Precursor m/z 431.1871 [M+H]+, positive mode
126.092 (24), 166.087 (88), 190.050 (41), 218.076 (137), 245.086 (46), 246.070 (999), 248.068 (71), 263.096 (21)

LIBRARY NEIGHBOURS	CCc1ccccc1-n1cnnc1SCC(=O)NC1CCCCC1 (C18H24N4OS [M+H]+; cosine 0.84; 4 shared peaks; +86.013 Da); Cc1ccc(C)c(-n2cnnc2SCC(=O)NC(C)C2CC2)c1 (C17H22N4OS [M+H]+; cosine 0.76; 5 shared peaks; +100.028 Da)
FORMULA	C20H26N6O3S
PRECURSOR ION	C20H27N6O3S+
FRAGMENTS	246.070 C12H12N3OS+, 218.076 C11H12N3S+, 166.087 C9H12NO2+
SMILES	CCc1ccccc1-n1cnnc1SCC(=O)NC1CCC(C(=O)NC(N)=O)CC1
INSTRUMENT	Bruker timsTOF Pro 2
COLLISION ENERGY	40 eV
CCS	217.5
